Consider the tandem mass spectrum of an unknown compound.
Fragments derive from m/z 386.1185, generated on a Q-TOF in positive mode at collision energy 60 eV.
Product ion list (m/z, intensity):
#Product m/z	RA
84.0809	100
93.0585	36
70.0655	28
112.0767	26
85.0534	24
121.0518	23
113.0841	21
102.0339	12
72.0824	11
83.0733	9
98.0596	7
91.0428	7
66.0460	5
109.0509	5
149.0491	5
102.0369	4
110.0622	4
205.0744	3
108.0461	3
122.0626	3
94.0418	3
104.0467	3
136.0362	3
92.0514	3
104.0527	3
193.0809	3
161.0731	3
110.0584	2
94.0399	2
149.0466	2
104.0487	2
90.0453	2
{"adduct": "[M+H]+", "precursor_ion": "C19H20N3O4S+", "diagnostic_ions": "70.0655 = pyrrolinium (proline/pyrrolidine immonium)", "formula": "C19H19N3O4S", "groups": "amide; aniline nitrogen; nitrile; sulfonamide; benzene ring; pyrrolidine", "smiles": "N#Cc1cccc(S(=O)(=O)Nc2cccc(OCC(=O)N3CCCC3)c2)c1"}
